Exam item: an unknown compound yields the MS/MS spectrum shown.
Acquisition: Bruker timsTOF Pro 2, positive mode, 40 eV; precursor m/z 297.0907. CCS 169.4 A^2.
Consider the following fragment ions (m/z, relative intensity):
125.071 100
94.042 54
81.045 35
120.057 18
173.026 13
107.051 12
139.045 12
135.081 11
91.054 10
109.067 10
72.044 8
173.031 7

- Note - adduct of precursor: [M+H]+
- Precursor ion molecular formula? C13H17N2O4S+
- m/z 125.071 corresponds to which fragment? C6H9N2O+
- Loss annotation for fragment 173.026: C6H8N2O
- Based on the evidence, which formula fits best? C13H16N2O4S
- Can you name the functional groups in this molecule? urea, benzene ring, alkyne
- Structure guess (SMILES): C#CCNC(=O)NCCOc1ccc(S(C)(=O)=O)cc1
